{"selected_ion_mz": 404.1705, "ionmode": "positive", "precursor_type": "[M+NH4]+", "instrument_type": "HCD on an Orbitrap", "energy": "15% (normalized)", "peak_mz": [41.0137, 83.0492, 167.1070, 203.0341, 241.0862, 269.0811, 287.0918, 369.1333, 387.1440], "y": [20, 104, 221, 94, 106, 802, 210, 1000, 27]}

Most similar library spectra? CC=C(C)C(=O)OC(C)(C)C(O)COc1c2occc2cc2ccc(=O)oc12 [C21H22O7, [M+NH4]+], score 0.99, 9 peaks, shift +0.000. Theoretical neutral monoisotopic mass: 386.1366. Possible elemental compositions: C17H18F4N4O2 (+0.2 ppm), C21H22O7 (+0.3 ppm), C14H28ClN2O6P (-1.8 ppm), C9H22F4N6O4S (+1.9 ppm), C15H23FN6OS2 (+2.1 ppm); 64 CHNOPSFCl formulas within 5 ppm. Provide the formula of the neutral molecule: C21H22O7. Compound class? Furanocoumarins. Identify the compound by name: Tomasin. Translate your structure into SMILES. CC=C(C)C(=O)OC(COc1c2occc2cc2ccc(=O)oc12)C(C)(C)O.
